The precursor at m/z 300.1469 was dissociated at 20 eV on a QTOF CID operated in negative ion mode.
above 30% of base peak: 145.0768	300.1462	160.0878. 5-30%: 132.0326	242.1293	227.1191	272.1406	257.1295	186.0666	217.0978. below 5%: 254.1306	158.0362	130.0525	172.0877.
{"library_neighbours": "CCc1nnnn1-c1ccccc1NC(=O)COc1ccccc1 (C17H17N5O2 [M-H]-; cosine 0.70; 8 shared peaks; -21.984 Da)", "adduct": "[M-H]-", "candidate_formulas": "C7H21ClFN9O (0.0 ppm), C15H19N5O2 (+1.0 ppm), C8H24N5O5P (+8.9 ppm); 23 CHNOPSFCl formulas within 10 ppm", "formula": "C15H19N5O2", "smiles": "CCc1nnnn1-c1ccccc1NC(=O)C1CCCOC1", "name": "N-[2-(5-ethyl-1H-1,2,3,4-tetrazol-1-yl)phenyl]oxane-3-carboxamide"}
